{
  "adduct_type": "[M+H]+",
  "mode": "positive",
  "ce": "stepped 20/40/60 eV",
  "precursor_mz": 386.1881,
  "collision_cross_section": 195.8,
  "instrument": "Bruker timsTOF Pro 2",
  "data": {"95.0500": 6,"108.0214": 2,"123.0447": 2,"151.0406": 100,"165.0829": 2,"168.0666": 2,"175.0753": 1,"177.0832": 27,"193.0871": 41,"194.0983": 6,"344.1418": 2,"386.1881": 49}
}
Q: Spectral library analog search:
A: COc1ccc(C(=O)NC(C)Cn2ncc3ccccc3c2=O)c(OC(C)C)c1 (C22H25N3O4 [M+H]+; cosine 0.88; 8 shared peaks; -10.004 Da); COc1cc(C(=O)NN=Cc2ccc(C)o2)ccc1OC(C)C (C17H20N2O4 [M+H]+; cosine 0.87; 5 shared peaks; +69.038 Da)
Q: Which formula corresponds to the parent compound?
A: C21H24FN3O3
Q: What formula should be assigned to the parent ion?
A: C21H25FN3O3+
Q: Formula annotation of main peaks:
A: 193.0871 C11H13O3+, 177.0832 C10H10FN2+, 151.0406 C8H7O3+
Q: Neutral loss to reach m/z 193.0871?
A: C10H12FN3
Q: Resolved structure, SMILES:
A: COc1ccc(C(=O)NCCc2nc3cc(F)ccc3n2C)c(OC(C)C)c1
